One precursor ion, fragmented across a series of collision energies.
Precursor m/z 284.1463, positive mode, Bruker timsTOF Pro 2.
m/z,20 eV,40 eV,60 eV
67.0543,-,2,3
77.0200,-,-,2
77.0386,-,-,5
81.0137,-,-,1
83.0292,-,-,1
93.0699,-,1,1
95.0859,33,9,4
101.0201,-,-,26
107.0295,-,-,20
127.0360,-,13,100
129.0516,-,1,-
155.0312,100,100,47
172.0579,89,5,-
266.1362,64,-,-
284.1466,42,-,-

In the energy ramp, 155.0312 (C8H5F2O+) starts as the base peak and 127.0360 (C7H5F2+) ends as it.
ADDUCT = [M+H]+
FORMULA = C15H19F2NO2
SMILES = Cc1cc(C(=O)NC2CCCC2(C)CO)c(F)cc1F
